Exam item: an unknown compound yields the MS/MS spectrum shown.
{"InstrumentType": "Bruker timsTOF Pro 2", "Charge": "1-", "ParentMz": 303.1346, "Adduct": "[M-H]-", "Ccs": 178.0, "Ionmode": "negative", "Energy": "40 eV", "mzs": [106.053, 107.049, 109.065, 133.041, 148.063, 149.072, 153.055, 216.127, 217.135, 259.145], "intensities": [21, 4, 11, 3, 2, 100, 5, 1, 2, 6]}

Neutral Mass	304.1423
Formula	C16H20N2O4
Smiles	CC(=O)Nc1ccc(NC(=O)CC2(C(=O)O)CCCC2)cc1
